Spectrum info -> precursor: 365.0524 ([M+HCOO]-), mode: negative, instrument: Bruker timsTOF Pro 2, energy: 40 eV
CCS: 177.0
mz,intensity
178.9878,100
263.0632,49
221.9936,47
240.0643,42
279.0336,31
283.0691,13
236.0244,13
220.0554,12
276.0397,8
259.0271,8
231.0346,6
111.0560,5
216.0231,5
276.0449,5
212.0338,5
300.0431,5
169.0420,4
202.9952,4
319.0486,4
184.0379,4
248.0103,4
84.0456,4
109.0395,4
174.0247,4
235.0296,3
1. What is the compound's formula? C13H12ClF3N2O2
2. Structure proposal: NC(=O)C1CCN(C(=O)c2cc(Cl)cc(C(F)(F)F)c2)C1
